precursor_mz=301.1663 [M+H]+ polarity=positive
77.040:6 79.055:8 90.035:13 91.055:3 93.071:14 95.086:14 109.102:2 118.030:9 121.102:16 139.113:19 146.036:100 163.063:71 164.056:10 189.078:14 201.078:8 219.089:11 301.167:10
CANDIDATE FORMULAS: C16H20N4O2 (+1.3 ppm), C15H25ClN2O2 (-4.8 ppm), C11H20F4N4O (+5.7 ppm), C9H17FN10O (+6.5 ppm); 26 CHNOPSFCl formulas within 10 ppm
FORMULA: C16H20N4O2
SMILES: O=C(NC1CCOC2(CCCC2)C1)c1cccc2nn[nH]c12
INSTRUMENT: Bruker timsTOF Pro 2
COLLISION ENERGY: stepped 20/40/60 eV
CCS: 170.7
